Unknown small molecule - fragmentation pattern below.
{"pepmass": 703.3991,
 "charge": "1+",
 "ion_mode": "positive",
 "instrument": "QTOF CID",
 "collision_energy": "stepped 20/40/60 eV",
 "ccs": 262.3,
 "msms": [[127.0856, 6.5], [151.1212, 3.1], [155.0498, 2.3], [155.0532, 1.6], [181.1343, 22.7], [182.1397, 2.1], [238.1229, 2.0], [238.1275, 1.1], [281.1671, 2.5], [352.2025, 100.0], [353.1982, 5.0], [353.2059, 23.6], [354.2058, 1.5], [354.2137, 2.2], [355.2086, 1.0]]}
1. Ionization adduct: [2M+H]+
2. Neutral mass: 351.1947
3. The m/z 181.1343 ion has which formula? C10H17N2O+
4. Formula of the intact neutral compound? C21H25N3O2
5. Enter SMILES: CN1CCC(N2CCCC(NC(=O)c3ccc4ccccc4c3)C2)C1=O
